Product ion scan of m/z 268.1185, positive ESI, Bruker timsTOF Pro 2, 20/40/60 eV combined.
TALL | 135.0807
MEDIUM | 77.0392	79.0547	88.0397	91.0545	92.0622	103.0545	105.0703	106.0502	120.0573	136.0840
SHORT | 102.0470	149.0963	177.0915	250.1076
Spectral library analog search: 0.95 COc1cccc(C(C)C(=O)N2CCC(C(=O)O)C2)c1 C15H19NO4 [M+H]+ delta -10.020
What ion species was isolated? [M+H]+
Proposed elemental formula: C13H17NO5
Major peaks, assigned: 135.0807 C9H11O+, 120.0573 C8H8O+, 106.0502 C3H8NO3+, 105.0703 C8H9+, 103.0545 C8H7+, 91.0545 C7H7+, 88.0397 C3H6NO2+, 77.0392 C6H5+
Diagnostic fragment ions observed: 91.0545 = benzyl/tropylium; 77.0392 = phenyl
What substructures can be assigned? carboxylic acid, amide, alcohol, methoxy, benzene ring
Any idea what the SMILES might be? C(O)C(NC(=O)Cc1ccc(C)c(OC)c1)C(=O)O
